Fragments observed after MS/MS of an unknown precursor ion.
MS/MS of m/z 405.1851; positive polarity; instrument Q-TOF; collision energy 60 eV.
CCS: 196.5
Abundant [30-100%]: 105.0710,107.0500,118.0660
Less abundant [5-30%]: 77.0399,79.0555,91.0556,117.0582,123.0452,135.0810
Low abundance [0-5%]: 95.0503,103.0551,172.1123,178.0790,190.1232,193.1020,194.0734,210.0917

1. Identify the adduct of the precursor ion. [M+H]+
2. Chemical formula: C21H28N2O4S
3. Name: 4-ethoxy-N-({2-[(3-hydroxypyrrolidin-1-yl)methyl]phenyl}methyl)-2-methylbenzene-1-sulfonamide
4. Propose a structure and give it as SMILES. CCOc1ccc(S(=O)(=O)NCc2ccccc2CN2CCC(O)C2)c(C)c1
